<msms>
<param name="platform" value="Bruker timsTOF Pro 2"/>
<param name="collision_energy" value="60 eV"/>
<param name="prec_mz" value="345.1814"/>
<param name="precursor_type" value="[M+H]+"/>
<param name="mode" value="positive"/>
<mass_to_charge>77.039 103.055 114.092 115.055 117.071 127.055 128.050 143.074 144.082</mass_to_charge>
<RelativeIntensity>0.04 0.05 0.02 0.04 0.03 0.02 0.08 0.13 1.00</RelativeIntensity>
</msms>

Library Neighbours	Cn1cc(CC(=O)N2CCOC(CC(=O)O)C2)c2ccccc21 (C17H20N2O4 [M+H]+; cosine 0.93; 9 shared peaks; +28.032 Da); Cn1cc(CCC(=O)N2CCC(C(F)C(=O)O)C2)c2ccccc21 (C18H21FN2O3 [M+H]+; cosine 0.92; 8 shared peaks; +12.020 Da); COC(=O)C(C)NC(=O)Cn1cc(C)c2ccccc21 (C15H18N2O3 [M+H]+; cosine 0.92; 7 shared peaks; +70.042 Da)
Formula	C19H24N2O4
Precursor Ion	C19H25N2O4+
Diagnostic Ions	77.039 = phenyl
Smiles	Cn1cc(CC(=O)N(CCC(=O)O)CC2CCCO2)c2ccccc21
